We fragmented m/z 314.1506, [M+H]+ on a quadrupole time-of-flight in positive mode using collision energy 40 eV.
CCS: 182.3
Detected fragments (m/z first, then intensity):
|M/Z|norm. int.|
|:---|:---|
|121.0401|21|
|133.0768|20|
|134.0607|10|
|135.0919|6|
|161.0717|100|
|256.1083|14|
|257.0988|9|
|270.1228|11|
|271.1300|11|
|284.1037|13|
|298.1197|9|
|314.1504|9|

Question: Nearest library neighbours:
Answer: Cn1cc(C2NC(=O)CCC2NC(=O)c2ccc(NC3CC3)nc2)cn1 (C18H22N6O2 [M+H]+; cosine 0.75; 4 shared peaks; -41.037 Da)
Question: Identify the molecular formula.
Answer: C17H19N3O3
Question: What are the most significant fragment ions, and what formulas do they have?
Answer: 161.0717 C9H9N2O+, 133.0768 C8H9N2+, 121.0401 C6H5N2O+
Question: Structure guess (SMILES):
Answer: COc1cc(NC(=O)c2ccc(NC3CC3)nc2)cc(OC)c1
